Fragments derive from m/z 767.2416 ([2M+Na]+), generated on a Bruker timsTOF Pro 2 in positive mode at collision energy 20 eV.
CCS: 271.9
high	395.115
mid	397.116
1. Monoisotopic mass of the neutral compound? 372.1256
2. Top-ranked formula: C18H20N4O3S
